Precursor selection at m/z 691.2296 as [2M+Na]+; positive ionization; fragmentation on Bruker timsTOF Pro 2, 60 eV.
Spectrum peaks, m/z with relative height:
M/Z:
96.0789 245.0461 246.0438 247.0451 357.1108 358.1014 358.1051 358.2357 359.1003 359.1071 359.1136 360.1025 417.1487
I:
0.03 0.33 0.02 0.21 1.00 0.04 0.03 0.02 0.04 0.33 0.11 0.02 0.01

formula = C16H19ClN4O2
smiles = CCCc1noc(CNc2cc(N3CCCC3=O)ccc2Cl)n1
